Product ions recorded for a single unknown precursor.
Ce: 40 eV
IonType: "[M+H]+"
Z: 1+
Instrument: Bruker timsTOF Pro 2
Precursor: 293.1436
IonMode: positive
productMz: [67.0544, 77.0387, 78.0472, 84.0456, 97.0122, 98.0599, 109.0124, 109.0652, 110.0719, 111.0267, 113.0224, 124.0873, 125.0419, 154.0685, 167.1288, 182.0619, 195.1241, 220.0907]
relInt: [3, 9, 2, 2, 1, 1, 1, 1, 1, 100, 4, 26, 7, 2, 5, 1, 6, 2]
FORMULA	C14H20N4OS
GROUPS	tertiary amine, morpholine, thiophene
SMILES	CCc1n[nH]c(C2CN(CCc3cccs3)CCO2)n1
